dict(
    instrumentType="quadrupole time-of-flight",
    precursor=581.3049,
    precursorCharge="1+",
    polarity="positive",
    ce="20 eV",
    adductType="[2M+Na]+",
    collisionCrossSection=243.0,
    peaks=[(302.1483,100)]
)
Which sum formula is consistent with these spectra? C14H21N3O3.
